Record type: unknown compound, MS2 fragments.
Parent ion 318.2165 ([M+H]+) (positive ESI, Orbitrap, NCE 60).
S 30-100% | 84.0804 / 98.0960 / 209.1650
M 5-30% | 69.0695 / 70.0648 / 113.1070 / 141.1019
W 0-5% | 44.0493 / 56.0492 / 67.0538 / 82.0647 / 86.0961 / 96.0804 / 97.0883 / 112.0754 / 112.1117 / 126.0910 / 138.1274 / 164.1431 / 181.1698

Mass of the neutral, [M+H]+ basis: 318.2165 - 1.0073 = 317.2092 Da
5 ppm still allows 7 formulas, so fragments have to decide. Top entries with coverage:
C13H28ClN7 -0.8 ppm, 50%
C11H24FN9O +1.4 ppm, 55%
C18H27N3O2 -3.5 ppm, 55%
C14H23N9 +5.0 ppm, 50%
Parsimony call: C18H27N3O2 (-3.5 ppm, RDBE 7) beats C11H24FN9O, which covers the fragments equally but needs more heteroatom kinds.
Main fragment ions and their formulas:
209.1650 C12H21N2O+, loss of C6H7NO
141.1019 C7H13N2O+, loss of C11H15NO
113.1070 C6H13N2+, loss of C12H15NO2
98.0960 C6H12N+, loss of C12H16N2O2
84.0804 C5H10N+, loss of C13H18N2O2; tetrahydropyridinium (piperidine type)
70.0648 C4H8N+, loss of C14H20N2O2
69.0695 C5H9+, loss of C13H19N3O2
Here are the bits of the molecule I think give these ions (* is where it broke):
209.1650 *CC1CCN(C2CCCCNC2=O)CC1
98.0960 *CC1CCN(*)CC1
84.0804 *C1CCN(*)CC1
70.0648 *CCCCN*
The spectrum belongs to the C18H27N3O2 compound C(Oc1ncccc1C)C1CCN(C2CCCCNC2=O)CC1.
